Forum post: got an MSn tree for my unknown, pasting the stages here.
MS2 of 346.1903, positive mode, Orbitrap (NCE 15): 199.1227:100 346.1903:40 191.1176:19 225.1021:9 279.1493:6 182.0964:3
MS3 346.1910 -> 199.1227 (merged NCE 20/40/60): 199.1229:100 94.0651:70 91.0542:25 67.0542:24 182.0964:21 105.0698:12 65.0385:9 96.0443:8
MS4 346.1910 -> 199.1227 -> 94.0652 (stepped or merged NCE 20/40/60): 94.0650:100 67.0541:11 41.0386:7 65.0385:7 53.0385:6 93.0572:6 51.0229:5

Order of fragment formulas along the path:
C22H24N3O+ -(C9H9NO)-> C13H15N2+ -(C7H7N)-> C6H8N+
Question: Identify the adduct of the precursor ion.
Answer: [M+H]+
Question: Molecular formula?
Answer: C22H23N3O
Question: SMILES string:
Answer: C1Cn2cccc2C(c2ccccc2)N1C(=O)Nc1ccc(C)c(C)c1
